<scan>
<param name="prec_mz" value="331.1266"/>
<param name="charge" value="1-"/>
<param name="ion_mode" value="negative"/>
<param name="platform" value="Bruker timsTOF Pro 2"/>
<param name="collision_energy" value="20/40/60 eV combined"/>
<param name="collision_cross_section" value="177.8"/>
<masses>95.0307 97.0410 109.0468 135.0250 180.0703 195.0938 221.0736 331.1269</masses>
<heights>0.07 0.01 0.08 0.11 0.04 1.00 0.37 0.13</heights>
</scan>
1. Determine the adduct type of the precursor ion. [M-H]-
2. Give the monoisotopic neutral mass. 332.1336
3. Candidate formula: C18H18F2N2O2
4. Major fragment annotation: 221.0736 C11H10FN2O2-; 195.0938 C10H12FN2O-; 135.0250 C8H4FO-
5. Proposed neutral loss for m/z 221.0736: C7H7F
6. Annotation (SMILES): CC(NC(=O)CNC(=O)Cc1cccc(F)c1)c1ccc(F)cc1
